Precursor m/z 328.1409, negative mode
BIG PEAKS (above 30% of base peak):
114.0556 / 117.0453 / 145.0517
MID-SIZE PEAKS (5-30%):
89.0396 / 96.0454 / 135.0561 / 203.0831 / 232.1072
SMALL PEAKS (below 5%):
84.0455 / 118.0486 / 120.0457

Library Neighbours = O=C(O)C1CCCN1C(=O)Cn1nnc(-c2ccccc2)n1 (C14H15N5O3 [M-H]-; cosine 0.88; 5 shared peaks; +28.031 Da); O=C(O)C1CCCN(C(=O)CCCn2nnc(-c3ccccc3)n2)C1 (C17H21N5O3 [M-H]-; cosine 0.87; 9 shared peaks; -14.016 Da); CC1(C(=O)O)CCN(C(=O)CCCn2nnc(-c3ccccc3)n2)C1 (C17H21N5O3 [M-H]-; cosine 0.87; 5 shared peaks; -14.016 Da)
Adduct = [M-H]-
Neutral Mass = 329.1488
Formula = C16H19N5O3
Groups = carboxylic acid, amide, benzene ring, pyrrolidine
Smiles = O=C(O)C1CCN(C(=O)CCCn2nnc(-c3ccccc3)n2)C1
Instrument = Bruker timsTOF Pro 2
Collision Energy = 40 eV
Ccs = 195.0
